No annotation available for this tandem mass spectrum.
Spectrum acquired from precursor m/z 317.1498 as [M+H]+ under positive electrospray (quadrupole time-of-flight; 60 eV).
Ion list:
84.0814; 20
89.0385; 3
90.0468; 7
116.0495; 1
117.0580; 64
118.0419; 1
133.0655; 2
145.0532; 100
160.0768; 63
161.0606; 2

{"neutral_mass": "316.1423", "precursor_ion": "C17H21N2O4+", "fragments": "160.0768 C10H10NO+, 145.0532 C9H7NO+, 117.0580 C8H7N+, 84.0814 C5H10N+", "diagnostic_ions": "84.0814 = tetrahydropyridinium (piperidine type)", "formula": "C17H20N2O4", "rdbe": "9", "groups": "carboxylic acid, amide, methoxy, benzene ring, indole, piperidine", "name": "(2R)-1-[2-(5-methoxy-1H-indol-3-yl)acetyl]piperidine-2-carboxylic acid", "smiles": "COc1ccc2[nH]cc(CC(=O)N3CCCCC3C(=O)O)c2c1"}
